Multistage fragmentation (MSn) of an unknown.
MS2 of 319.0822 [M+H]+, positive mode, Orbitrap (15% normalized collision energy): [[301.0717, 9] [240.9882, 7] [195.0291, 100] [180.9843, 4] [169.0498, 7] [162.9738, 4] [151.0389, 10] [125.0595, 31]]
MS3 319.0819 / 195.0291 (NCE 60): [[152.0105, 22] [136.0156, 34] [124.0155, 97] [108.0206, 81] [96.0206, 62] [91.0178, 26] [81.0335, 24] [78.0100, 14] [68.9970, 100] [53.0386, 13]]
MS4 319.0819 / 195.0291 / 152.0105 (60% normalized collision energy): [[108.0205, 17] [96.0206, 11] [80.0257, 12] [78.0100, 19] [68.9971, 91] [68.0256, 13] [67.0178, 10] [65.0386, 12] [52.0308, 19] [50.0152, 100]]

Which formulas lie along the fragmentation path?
C16H15O7+, minus C7H8O2 gives C9H7O5+, minus C2H3O gives C7H4O4+
formula	C16H14O7
name	methyl 2-(2,6-dihydroxy-4-methylbenzoyl)-3,5-dihydroxybenzoate
smiles	COC(=O)c1cc(O)cc(O)c1C(=O)c1c(O)cc(C)cc1O
reported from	Aspergillus wentii
